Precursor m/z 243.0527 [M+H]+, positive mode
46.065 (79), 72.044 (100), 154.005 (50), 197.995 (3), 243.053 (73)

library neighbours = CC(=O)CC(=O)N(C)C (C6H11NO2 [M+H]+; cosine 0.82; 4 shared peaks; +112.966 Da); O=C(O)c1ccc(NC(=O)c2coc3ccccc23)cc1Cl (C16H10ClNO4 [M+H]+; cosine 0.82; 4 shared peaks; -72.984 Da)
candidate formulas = C8H13ClF2N2S (-0.7 ppm), C10H11ClN2O3 (-1.6 ppm), C6H9F3N4OS (+2.1 ppm); 9 CHNOPSFCl formulas within 5 ppm
formula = C10H11ClN2O3
fragments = 154.005 C7H5ClNO+; 72.044 C3H6NO+; 46.065 C2H8N+
rdbe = 6
groups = carboxylic acid, urea, benzene ring, aryl chloride
smiles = c1c(NC(=O)N(C)C)ccc(C(=O)O)c1Cl
instrument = Orbitrap ID-X
collision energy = NCE 20%
